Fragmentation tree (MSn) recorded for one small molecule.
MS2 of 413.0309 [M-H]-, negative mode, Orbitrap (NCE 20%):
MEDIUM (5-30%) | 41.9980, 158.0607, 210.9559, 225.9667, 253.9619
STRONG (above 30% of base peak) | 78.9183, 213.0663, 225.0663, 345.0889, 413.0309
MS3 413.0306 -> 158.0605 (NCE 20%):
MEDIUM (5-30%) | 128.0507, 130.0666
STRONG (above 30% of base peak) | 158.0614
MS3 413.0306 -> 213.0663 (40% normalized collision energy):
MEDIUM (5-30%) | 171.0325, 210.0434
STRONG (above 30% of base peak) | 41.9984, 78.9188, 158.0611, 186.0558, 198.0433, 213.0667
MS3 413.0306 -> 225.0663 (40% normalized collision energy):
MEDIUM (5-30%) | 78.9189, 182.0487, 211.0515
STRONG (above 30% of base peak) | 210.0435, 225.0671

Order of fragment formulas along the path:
C20H15BrFN2O2- -(C10H7BrFNO)-> C10H8NO-
C20H15BrFN2O2- -(C8H6BrF)-> C12H9N2O2-
C20H15BrFN2O2- -(C7H6BrF)-> C13H9N2O2-
{"formula": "C20H16BrFN2O2", "smiles": "Cn1cc(C(=O)NC2CC2c2ccc(Br)c(F)c2)c2ccccc2c1=O"}
